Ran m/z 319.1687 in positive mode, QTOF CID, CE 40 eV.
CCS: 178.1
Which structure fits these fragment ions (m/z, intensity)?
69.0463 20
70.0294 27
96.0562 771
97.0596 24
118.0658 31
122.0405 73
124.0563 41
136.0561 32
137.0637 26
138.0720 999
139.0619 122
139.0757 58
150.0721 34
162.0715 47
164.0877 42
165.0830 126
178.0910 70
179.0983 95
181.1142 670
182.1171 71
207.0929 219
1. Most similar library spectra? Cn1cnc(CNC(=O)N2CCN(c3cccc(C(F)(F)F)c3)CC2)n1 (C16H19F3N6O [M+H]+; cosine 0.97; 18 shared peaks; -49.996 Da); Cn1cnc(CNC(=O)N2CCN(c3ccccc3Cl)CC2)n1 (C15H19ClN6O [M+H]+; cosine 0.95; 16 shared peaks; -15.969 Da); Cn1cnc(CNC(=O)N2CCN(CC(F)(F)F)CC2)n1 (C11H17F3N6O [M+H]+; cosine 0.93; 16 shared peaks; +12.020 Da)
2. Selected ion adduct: [M+H]+
3. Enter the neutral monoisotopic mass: 318.1604
4. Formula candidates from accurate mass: C12H20F2N6O2 (-0.5 ppm), C15H19FN6O (+3.1 ppm), C11H25ClF2N4O2 (-6.2 ppm), C12H25F3N2O2S (+8.0 ppm), C10H22N8O2S (+8.7 ppm); 33 CHNOPSFCl formulas within 10 ppm
5. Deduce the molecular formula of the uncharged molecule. C15H19FN6O
6. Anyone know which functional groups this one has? aniline nitrogen; urea; benzene ring; piperazine; aryl fluoride
7. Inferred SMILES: Cn1cnc(CNC(=O)N2CCN(c3ccccc3F)CC2)n1
8. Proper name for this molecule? 4-(2-fluorophenyl)-N-[(1-methyl-1H-1,2,4-triazol-3-yl)methyl]piperazine-1-carboxamide
